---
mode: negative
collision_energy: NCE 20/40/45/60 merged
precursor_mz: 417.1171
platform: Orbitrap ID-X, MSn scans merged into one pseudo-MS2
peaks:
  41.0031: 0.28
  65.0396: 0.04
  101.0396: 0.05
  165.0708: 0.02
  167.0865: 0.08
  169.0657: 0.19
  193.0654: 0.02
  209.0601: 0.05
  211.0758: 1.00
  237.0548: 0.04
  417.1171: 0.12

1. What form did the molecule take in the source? [M-H]-
2. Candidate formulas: C17H21ClF6N2O (-0.7 ppm), C12H25Cl2FN8OS (+2.5 ppm), C13H17F3N10OS (-3.8 ppm), C21H22O9 (-4.8 ppm), C16H22N2O11 (+4.8 ppm); 110 CHNOPSFCl formulas within 5 ppm
3. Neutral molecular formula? C21H22O9
4. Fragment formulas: 237.0548 C15H9O3-; 211.0758 C14H11O2-; 209.0601 C14H9O2-; 167.0865 C13H11-; 101.0396 C8H5-; 65.0396 C5H5-; 41.0031 C2HO-
5. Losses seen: C6H12O6 (a hexose) to 237.0548
6. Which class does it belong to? Phenylpropanoids and polyketides / Stilbenes
7. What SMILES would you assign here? O=C(OC1OC(CO)C(O)C(O)C1O)c1c(O)cc(O)cc1C=Cc1ccccc1
